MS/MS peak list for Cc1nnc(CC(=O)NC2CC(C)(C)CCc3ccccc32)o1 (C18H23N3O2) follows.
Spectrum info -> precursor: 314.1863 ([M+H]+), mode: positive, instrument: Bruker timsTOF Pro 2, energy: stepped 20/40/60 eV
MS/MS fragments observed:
mz: [173.1329,145.1020,143.0850,142.0609,131.0863,125.0351,117.0701,116.0623,115.0555,103.0561,91.0549]
intensity: [0.66,0.02,0.03,0.45,0.60,0.03,1.00,0.13,0.23,0.06,0.21]
Collision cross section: 242.3
